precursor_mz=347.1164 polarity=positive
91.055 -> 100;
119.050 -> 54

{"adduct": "[M+H]+", "formula": "C18H19ClN2O3", "fragments": "119.050 C8H7O+, 91.055 C7H7+", "groups": "amide, benzene ring, piperidine, furan, aryl chloride", "smiles": "Cc1ccc(C(=O)N2CCC(NC(=O)c3ccc(Cl)o3)CC2)cc1", "instrument": "Bruker timsTOF Pro 2", "collision_energy": "60 eV", "ccs": "185.9"}
